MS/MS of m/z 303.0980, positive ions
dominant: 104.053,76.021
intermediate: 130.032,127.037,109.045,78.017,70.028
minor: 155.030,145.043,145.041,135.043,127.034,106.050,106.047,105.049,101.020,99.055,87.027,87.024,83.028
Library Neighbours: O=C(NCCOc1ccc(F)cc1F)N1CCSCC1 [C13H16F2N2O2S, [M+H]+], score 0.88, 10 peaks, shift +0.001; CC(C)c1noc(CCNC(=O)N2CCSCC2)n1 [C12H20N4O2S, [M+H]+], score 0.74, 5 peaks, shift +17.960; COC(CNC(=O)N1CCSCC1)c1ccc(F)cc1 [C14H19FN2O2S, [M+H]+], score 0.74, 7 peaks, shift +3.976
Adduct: [M+H]+
Formula: C13H16F2N2O2S
Fragments: 130.032 C5H8NOS+, 109.045 C7H6F+, 104.053 C4H10NS+, 76.021 C2H6NS+, 70.028 C3H4NO+
Rdbe: 6
Name: N-[2-(3,4-difluorophenoxy)ethyl]thiomorpholine-4-carboxamide
Smiles: S1CCN(C(=O)NCCOc2ccc(F)c(F)c2)CC1
Instrument: Bruker timsTOF Pro 2
Collision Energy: 60 eV
Ccs: 170.6
